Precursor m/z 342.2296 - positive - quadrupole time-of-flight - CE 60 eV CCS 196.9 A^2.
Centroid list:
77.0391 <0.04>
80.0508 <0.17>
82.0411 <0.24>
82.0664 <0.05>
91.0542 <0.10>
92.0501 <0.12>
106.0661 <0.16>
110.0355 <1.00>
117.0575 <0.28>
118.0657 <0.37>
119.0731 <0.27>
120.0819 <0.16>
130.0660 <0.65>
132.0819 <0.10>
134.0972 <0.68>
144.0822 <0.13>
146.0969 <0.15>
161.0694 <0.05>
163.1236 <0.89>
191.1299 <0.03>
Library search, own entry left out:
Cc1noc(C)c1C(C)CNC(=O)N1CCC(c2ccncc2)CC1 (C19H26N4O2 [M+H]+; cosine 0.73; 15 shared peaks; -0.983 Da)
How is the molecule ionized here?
[M+H]+
Which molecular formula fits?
C19H27N5O
Enter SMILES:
CC(C)CCn1ccc(NC(=O)N2CCC(c3ccncc3)CC2)n1
